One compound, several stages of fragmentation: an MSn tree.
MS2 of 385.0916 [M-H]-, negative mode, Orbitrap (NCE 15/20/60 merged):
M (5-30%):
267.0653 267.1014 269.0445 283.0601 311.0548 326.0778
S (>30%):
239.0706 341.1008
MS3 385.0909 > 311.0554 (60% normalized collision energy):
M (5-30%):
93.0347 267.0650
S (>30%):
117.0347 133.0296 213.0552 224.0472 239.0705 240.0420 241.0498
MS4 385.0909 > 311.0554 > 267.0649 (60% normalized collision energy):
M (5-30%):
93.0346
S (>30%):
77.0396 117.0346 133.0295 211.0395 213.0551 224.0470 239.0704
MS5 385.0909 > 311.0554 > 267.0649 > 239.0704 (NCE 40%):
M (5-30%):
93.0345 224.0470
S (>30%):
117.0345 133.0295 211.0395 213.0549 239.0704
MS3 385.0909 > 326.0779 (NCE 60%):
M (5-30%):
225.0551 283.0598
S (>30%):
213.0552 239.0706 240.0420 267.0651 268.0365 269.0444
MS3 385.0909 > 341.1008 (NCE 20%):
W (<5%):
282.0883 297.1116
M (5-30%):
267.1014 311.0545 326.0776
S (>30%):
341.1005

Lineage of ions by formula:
C20H17O8- -(C3H6O2)-> C17H11O6- -(CO2)-> C16H11O4- -(CO)-> C15H11O3-
C20H17O8- -(C2H3O2)-> C18H14O6-
C20H17O8- -(CO2)-> C19H17O6-
Formula	C20H18O8
Class	Benzenoids > Benzene and substituted derivatives > Biphenyls and derivatives
Smiles	COc1c(C2=CC(=O)CC(OC)C(=O)O2)cc(O)c(-c2ccc(O)cc2)c1O
